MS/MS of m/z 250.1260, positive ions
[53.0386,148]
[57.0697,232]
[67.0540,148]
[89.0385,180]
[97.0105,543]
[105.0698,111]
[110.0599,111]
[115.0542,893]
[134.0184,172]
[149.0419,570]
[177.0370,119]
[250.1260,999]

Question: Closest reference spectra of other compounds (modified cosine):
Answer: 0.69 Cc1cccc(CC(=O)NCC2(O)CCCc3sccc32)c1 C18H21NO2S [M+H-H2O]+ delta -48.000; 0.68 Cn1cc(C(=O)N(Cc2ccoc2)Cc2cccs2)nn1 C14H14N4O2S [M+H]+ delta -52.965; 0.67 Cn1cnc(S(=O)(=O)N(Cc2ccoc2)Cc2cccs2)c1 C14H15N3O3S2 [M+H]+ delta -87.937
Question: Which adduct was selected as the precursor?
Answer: [M+H]+
Question: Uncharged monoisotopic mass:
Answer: 249.1187
Question: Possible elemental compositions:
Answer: C14H19NOS (0.0 ppm), C11H17F2NO3 (+4.3 ppm), C11H20FNO2S (-4.6 ppm)
Question: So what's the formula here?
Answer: C14H19NOS
Question: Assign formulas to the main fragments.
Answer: 149.0419 C9H9S+; 97.0105 C5H5S+; 57.0697 C4H9+
Question: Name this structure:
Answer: (2E,4E)-N-Isobutyl-6-(2-thienyl)hexa-2,4-dienamide
Question: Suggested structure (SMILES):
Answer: CC(C)CNC(=O)C=CC=CCc1cccs1
Question: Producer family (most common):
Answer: Asteraceae
Question: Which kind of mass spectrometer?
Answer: Orbitrap ID-X, MSn scans merged into one pseudo-MS2
Question: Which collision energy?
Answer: NCE 20/30/40/60 merged
